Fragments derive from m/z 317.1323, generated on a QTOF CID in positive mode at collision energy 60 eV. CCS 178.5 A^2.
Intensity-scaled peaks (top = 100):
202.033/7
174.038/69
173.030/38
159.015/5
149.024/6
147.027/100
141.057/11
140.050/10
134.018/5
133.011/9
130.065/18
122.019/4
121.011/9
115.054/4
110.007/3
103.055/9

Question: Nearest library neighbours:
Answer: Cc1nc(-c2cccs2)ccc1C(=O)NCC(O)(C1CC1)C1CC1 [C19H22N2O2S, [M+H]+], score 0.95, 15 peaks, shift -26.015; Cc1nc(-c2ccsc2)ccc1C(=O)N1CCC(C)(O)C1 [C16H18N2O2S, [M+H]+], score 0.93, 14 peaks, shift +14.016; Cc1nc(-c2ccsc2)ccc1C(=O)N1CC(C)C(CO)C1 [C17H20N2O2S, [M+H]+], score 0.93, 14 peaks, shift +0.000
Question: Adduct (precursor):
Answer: [M+H]+
Question: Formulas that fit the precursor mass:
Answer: C12H23F2O5P (-0.3 ppm), C17H20N2O2S (+1.5 ppm), C14H24ClF3S (+3.4 ppm), C9H19ClF2N6O2 (+7.6 ppm), C10H20F3N4O2P (-8.1 ppm); 52 CHNOPSFCl formulas within 10 ppm
Question: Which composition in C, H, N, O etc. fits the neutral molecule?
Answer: C17H20N2O2S
Question: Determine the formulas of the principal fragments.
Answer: 202.033 C11H8NOS+; 174.038 C10H8NS+; 173.030 C10H7NS+
Question: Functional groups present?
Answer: amide; alcohol; pyridine; thiophene
Question: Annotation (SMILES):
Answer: Cc1nc(-c2cccs2)ccc1C(=O)N(C)CC(O)C1CC1
